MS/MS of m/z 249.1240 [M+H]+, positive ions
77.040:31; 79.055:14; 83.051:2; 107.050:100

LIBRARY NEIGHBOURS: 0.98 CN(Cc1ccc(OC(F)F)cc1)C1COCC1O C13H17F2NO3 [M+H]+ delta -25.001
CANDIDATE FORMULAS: C10H17FN2O4 (-2.1 ppm), C13H16N2O3 (+2.5 ppm), C7H17N6O2P (+6.7 ppm), C11H13FN6 (-7.5 ppm), C13H19ClF2 (+9.6 ppm); 11 CHNOPSFCl formulas within 10 ppm
FORMULA: C13H16N2O3
GROUPS: imide, phenol, urea, benzene ring
SMILES: CC1NC(=O)N(Cc2cccc(O)c2)C(=O)C1C
INSTRUMENT: Bruker timsTOF Pro 2
COLLISION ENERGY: 40 eV
CCS: 154.0
